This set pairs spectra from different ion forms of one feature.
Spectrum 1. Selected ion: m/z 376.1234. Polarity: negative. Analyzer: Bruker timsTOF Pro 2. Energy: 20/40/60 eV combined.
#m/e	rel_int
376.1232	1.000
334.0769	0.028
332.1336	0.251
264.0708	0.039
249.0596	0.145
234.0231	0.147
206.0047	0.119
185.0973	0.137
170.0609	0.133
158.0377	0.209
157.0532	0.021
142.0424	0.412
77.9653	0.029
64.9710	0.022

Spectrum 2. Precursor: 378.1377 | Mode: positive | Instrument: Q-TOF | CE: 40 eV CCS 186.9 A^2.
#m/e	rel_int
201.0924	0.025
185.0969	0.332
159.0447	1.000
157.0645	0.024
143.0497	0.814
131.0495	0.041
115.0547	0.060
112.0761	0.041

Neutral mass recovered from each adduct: 377.1307 from 376.1234 as [M-H]-; 377.1304 from 378.1377 as [M+H]+.
{"formula": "C19H23NO5S", "fragments": "from the [M+H]+ precursor, 185.0969 C13H13O+; 143.0497 C10H7O+; 115.0547 C9H7+; 112.0761 C6H10NO+", "name": "1-[(4-propoxynaphthalen-1-yl)sulfonyl]piperidine-4-carboxylic acid", "smiles": "CCCOc1ccc(S(=O)(=O)N2CCC(C(=O)O)CC2)c2ccccc12"}
